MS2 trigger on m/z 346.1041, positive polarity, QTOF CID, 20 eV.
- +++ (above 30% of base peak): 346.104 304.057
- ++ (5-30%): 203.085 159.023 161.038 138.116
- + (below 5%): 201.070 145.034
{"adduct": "[M+H]+", "neutral_mass": "345.0959", "candidate_formulas": "C17H11N7O2 (-1.7 ppm), C12H11F4N7O (+2.0 ppm), C14H17F2N3O3S (+2.8 ppm), C9H20FN5O4S2 (+8.0 ppm); 81 CHNOPSFCl formulas within 10 ppm", "formula": "C14H17F2N3O3S", "neutral_losses": "C3H6 (propene) to 304.057", "smiles": "n1(C(C)C)nc(C)c(S(=O)(=O)Nc2c(O)cc(F)cc2F)c1C"}
